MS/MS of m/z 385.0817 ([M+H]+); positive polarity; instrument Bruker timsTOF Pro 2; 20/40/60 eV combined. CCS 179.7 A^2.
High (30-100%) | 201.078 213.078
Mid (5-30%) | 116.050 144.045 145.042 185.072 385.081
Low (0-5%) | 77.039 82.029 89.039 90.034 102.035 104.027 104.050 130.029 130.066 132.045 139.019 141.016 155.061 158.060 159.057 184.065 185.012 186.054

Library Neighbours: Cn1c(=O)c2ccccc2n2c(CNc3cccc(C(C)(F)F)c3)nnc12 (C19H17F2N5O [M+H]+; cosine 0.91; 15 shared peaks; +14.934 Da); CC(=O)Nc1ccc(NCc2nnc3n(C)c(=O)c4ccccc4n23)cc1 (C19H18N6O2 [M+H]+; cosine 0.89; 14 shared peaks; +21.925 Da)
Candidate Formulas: C17H13ClN6O3 (+1.7 ppm), C16H23Cl2FO3S (+4.0 ppm), C20H17FN2OS2 (-5.8 ppm), C14H14ClF5N4O (-8.3 ppm); 196 CHNOPSFCl formulas within 10 ppm
Formula: C17H13ClN6O3
Precursor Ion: C17H14ClN6O3+
Groups: aniline nitrogen, nitro, benzene ring, pyrimidine, aryl chloride
Smiles: Cn1c(=O)c2ccccc2n2c(CNc3ccc(Cl)c([N+](=O)[O-])c3)nnc12
Name: 1-{[(4-chloro-3-nitrophenyl)amino]methyl}-4-methyl-4H,5H-[1,2,4]triazolo[4,3-a]quinazolin-5-one
